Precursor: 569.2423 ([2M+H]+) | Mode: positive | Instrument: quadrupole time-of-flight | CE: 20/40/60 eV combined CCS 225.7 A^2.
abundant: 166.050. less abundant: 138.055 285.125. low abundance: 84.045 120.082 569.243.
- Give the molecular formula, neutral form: C13H17FN2O4
- Exercise: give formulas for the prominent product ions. 285.125 C13H18FN2O4+, 166.050 C8H8NO3+, 138.055 C7H8NO2+
- Can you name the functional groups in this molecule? amide, alcohol, pyridine, pyrrolidine
- Write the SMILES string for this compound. C1C(F)CN(C(=O)Cn2c(C)cc(O)cc2=O)C1CO
